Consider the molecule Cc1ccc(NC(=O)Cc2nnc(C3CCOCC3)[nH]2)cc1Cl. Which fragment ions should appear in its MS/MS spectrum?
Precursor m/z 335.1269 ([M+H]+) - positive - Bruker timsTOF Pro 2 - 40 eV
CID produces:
dominant, > 30 %: 122.072; 166.098; 194.093
intermediate, 5–30 %: 176.082; 148.087; 136.087; 142.042; 83.049; 164.082; 317.117
Collision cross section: 188.6
